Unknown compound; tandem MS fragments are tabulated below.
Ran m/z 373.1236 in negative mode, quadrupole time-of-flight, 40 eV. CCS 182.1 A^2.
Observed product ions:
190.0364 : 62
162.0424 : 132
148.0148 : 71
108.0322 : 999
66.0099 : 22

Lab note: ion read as [M-H]-, so M = 373.1236 + 1.0073 = 374.1309 Da.
Accurate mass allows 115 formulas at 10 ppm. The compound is C17H16F2N6O2 (+1.6 ppm, 12 rings plus double bonds).
Explained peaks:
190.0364 C7H4N5O2-, loss of C10H11F2N
162.0424 C6H4N5O-, loss of C11H11F2NO
Substructures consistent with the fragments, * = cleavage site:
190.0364 *C(=O)CCc1nc(-c2nnc[nH]2)no1
162.0424 *CCc1nc(-c2nnc[nH]2)no1
Note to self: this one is N1(C(=O)CCc2nc(-c3nnc[nH]3)no2)CCC(c2c(F)cccc2F)C1, C17H16F2N6O2.
Note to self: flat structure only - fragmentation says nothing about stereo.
